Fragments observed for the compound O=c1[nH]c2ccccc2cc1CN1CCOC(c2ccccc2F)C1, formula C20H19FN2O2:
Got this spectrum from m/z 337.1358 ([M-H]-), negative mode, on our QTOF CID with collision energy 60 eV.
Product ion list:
[x = 75.0244 | height = 3; x = 95.0305 | height = 12; x = 116.0506 | height = 7; x = 117.0359 | height = 3; x = 130.0652 | height = 3; x = 134.0419 | height = 2; x = 144.0462 | height = 10; x = 157.0535 | height = 100; x = 158.0605 | height = 58; x = 169.0415 | height = 3; x = 170.0601 | height = 2; x = 185.0716 | height = 11]
